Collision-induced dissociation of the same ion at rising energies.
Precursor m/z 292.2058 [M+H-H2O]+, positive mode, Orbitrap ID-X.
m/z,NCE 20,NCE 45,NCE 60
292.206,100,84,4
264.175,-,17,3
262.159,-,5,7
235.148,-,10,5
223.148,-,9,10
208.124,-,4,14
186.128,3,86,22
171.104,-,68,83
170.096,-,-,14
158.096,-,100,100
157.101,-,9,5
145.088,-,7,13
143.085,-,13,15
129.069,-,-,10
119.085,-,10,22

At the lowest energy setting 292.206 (C21H26N+) is the base peak; at the highest, 158.096 (C11H12N+) is.
Top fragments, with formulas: 264.175 C19H22N+; 235.148 C18H19+; 208.124 C16H16+; 186.128 C13H16N+; 171.104 C12H13N+; 170.096 C12H12N+; 158.096 C11H12N+; 145.088 C10H11N+. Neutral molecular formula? C21H27NO. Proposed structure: Cc1cc(C)cc(C(O)(c2cc(C)cc(C)c2)C2CCCN2)c1.
